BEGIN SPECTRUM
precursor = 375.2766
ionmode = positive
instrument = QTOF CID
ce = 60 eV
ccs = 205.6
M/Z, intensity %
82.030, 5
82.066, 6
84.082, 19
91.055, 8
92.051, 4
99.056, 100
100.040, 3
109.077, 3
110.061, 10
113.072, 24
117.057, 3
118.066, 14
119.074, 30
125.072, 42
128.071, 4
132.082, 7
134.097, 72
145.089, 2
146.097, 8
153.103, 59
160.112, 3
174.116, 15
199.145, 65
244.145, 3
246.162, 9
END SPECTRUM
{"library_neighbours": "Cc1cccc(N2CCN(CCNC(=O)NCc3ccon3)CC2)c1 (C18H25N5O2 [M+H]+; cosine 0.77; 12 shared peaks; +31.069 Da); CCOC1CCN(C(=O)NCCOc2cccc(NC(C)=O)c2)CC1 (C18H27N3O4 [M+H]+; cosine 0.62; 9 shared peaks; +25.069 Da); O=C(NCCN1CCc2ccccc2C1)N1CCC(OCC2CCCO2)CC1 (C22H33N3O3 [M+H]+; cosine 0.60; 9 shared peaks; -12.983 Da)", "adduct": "[M+H]+", "neutral_mass": "374.2682", "formula": "C21H34N4O2", "fragments": "199.145 C10H19N2O2+; 153.103 C8H13N2O+; 134.097 C9H12N+; 125.072 C6H9N2O+; 119.074 C8H9N+; 113.072 C5H9N2O+; 99.056 C4H7N2O+; 84.082 C5H10N+", "diagnostic_ions": "84.082 = tetrahydropyridinium (piperidine type)", "groups": "tertiary amine; aniline nitrogen; urea; benzene ring; piperidine; piperazine", "smiles": "C1CN(CCNC(=O)N2CCC(OCC)CC2)CCN1c1cccc(C)c1", "name": "4-ethoxy-N-{2-[4-(3-methylphenyl)piperazin-1-yl]ethyl}piperidine-1-carboxamide"}
